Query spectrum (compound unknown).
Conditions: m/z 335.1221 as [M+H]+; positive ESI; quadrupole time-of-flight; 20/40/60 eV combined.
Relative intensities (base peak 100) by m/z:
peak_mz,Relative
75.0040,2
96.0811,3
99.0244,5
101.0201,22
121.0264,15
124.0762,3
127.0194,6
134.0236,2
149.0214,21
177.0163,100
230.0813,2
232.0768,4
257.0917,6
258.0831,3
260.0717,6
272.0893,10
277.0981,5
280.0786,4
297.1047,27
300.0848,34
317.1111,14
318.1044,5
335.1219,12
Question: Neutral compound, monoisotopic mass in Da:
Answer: 334.1140
Question: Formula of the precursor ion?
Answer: C14H18F3N2O4+
Question: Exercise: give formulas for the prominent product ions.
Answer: 300.0848 C14H13F3NO3+; 297.1047 C14H15F2N2O3+; 177.0163 C7H4F3O2+; 149.0214 C6H4F3O+; 101.0201 C5H3F2+
Question: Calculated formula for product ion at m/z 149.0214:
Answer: C6H4F3O+
Question: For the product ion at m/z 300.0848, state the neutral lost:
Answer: H5NO
Question: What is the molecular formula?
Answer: C14H17F3N2O4
Question: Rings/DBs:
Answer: 6
Question: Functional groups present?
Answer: amide; alcohol; piperidine; furan; trifluoromethyl
Question: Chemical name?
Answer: 2-{3-hydroxy-1-[5-methyl-2-(trifluoromethyl)furan-3-carbonyl]piperidin-3-yl}acetamide
Question: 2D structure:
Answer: Cc1cc(C(=O)N2CCCC(O)(CC(N)=O)C2)c(C(F)(F)F)o1
